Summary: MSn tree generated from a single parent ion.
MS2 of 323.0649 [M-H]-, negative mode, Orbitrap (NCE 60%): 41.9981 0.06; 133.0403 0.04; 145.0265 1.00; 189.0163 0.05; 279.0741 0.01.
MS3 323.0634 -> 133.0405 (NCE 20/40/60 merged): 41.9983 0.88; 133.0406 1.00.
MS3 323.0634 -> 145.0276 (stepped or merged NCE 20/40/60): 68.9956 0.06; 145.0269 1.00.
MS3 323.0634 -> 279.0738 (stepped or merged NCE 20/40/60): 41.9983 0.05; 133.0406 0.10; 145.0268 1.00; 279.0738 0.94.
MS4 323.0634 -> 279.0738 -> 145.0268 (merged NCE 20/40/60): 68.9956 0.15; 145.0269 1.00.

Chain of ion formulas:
C15H10F3N2O3- -(C8H5F3O2)-> C7H5N2O-
C15H10F3N2O3- -(C8H6N2O3)-> C7H4F3-
C15H10F3N2O3- -(CO2)-> C14H10F3N2O- -(C7H6N2O)-> C7H4F3-
Q: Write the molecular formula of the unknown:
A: C15H11F3N2O3
Q: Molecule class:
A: Benzene and substituted derivatives / Trifluoromethylbenzenes
Q: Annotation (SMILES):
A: Cc1cccc(NC(=O)c2ccc(C(F)(F)F)cc2C(=O)O)n1
